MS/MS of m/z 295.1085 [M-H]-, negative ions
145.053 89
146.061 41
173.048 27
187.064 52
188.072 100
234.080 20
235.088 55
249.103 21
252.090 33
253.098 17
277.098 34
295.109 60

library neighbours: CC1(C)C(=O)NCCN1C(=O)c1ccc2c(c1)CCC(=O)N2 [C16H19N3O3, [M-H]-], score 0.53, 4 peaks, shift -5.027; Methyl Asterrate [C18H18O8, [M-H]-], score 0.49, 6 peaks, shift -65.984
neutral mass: 296.1161
formula: C17H16N2O3
smiles: Cc1noc(C)c1-c1cc(O)cc(C(O)c2cccnc2)c1
name: OXFBD04
instrument: Orbitrap ID-X
collision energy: 30% (normalized)
